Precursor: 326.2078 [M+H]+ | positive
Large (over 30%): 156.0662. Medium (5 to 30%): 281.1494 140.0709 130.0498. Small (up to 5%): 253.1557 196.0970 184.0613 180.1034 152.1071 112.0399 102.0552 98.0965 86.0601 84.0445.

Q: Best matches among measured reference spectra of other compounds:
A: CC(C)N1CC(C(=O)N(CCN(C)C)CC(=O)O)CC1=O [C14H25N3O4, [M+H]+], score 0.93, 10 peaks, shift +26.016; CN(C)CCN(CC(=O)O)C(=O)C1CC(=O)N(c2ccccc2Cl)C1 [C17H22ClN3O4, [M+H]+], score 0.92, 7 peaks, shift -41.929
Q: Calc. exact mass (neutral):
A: 325.2002
Q: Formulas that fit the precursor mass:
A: C9H27N9O2S (-1.0 ppm), C16H27N3O4 (+1.1 ppm), C10H28N7O3P (+4.3 ppm); 22 CHNOPSFCl formulas within 10 ppm
Q: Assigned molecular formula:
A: C16H27N3O4
Q: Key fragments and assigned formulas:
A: 281.1494 C14H21N2O4+; 156.0662 C7H10NO3+; 152.1071 C9H14NO+; 140.0709 C7H10NO2+; 130.0498 C5H8NO3+; 86.0601 C4H8NO+
Q: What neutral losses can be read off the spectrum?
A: C2H7N (dimethylamine or ethylamine) to 281.1494
Q: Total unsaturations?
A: 5
Q: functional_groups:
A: carboxylic acid, amide, lactam, tertiary amine
Q: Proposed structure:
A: CN(C)CCN(CC(=O)O)C(=O)C1CC(=O)N(C2CCCC2)C1
Q: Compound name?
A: 2-[1-(1-cyclopentyl-5-oxopyrrolidin-3-yl)-N-[2-(dimethylamino)ethyl]formamido]acetic acid
Q: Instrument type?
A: Bruker timsTOF Pro 2
Q: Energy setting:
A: 40 eV
Q: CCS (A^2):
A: 177.5
